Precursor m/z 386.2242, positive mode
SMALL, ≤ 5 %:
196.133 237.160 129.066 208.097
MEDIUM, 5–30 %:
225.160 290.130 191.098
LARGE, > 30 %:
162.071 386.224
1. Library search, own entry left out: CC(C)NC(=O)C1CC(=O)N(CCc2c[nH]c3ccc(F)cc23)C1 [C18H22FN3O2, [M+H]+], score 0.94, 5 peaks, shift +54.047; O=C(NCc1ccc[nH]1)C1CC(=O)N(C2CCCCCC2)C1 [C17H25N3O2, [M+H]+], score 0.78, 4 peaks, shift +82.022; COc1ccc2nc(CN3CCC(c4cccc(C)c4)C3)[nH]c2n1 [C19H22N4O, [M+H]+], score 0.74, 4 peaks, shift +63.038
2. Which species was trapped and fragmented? [M+H]+
3. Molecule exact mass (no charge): 385.2166
4. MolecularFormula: C22H28FN3O2
5. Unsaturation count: 10
6. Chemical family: Organoheterocyclic compounds > Indoles and derivatives > Indoles
7. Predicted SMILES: O=C(NC1CCCCCC1)C1CC(=O)N(CCc2c[nH]c3ccc(F)cc23)C1
8. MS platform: Orbitrap ID-X
9. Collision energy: 20% (normalized)
